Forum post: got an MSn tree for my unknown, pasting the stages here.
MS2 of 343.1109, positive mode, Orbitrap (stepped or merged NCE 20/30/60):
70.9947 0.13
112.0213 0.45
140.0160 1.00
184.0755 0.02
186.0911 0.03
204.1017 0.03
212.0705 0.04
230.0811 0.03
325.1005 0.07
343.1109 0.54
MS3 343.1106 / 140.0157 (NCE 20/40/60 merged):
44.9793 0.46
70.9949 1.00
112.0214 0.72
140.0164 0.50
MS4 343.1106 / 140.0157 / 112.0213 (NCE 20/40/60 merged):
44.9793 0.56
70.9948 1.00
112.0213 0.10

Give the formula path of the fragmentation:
C18H19N2O3S+, minus C12H13NO2 gives C6H6NOS+, minus CO gives C5H6NS+
Adduct: [M+H]+
Formula: C18H18N2O3S
Smiles: Cc1nc(C)c(C(=O)N2CCCC3(C2)OC(=O)c2ccccc23)s1
